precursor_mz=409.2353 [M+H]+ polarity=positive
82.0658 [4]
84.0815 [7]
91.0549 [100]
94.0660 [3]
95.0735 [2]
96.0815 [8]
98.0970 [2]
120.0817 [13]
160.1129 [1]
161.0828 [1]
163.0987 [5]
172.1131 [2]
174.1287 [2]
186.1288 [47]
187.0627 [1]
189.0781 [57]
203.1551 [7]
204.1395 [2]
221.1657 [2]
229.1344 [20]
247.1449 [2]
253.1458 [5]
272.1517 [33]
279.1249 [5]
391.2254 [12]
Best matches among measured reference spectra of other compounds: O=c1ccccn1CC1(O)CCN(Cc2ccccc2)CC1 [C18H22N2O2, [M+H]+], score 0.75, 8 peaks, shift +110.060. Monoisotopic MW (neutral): 408.2274. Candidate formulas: C20H41O2PS2 (-1.3 ppm), C22H28N6O2 (+1.6 ppm), C21H32F4O3 (-1.8 ppm), C18H33F5O4 (-4.6 ppm), C21H35ClF2O3 (+9.2 ppm); 68 CHNOPSFCl formulas within 10 ppm. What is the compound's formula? C22H28N6O2. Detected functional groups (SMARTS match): alcohol, tertiary amine, urea, benzene ring, pyridine, piperidine, pyrazole. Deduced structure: Cc1nn(C)c2ncc(NC(=O)NCC3(O)CCN(Cc4ccccc4)CC3)cc12. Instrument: Bruker timsTOF Pro 2. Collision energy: 40 eV. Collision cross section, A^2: 211.8.
